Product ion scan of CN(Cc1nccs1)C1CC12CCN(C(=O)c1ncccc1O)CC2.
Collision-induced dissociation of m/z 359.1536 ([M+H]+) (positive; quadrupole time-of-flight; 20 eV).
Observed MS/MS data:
359.155=999 "C18H23N4O2S+" | 231.114=814 "C13H15N2O2+" | 274.157=229 "C15H20N3O2+"
110.097=152 "C7H12N+" | 238.137=123 "C12H20N3S+" | 141.049=109 "C6H9N2S+"
232.111=34 | 129.048=25 "C5H9N2S+" | 275.168=23
153.140=22 "C9H17N2+"
CCS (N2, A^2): 178.3
